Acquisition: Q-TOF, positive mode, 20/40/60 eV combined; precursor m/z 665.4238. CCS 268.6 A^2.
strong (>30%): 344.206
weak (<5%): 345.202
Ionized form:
[2M+Na]+
What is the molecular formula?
C16H27N5O2
Ion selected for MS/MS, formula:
C32H54N10NaO4+
